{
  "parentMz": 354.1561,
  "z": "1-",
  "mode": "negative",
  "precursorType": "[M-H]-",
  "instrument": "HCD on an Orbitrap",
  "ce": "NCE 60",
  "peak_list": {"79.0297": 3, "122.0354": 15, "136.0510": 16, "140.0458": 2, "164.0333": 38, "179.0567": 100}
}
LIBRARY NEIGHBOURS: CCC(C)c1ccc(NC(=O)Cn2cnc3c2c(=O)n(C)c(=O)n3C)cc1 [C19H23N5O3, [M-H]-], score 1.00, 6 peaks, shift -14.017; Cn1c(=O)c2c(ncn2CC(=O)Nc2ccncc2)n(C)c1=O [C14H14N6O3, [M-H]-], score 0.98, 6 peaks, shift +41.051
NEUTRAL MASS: 355.1644
FORMULA: C18H21N5O3
PRECURSOR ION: C18H20N5O3-
CLASS: Imidazopyrimidines / Purines and purine derivatives
SMILES: CC(C)c1ccc(NC(=O)Cn2cnc3c2c(=O)n(C)c(=O)n3C)cc1
